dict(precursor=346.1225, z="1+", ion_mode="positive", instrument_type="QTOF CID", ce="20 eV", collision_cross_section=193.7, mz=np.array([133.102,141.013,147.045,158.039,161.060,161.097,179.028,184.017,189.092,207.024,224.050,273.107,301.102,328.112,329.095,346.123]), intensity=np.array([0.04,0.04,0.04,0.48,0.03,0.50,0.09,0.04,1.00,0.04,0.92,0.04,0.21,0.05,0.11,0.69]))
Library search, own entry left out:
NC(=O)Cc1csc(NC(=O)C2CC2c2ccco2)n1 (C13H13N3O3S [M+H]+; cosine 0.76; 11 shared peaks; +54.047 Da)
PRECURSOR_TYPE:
[M+H]+
Candidate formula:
C17H19N3O3S
Proposed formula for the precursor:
C17H20N3O3S+
Assigned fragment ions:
329.095 C17H17N2O3S+, 301.102 C16H17N2O2S+, 189.092 C12H13O2+, 161.097 C11H13O+, 158.039 C5H8N3OS+
Neutral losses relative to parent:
H3N (ammonia) to 329.095, CH3NO (formamide (or NH3 + CO)) to 301.102
Double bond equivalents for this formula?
10
Predicted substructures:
amide; furan; thiazole
Any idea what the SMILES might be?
C(N)(=O)Cc1csc(NC(=O)C2CC2c2ccc(C3CC3C)o2)n1
Compound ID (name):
N-[4-(carbamoylmethyl)-1,3-thiazol-2-yl]-2-[5-(2-methylcyclopropyl)furan-2-yl]cyclopropane-1-carboxamide
